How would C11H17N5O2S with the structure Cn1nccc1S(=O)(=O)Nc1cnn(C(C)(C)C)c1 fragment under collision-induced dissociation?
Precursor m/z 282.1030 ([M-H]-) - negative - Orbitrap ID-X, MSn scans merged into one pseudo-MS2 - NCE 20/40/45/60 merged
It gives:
strong (>30%): 54.0348 81.0457 145.0077 226.0404
medium (5-30%): 225.0327 282.1031
weak (<5%): 52.0191 63.9623
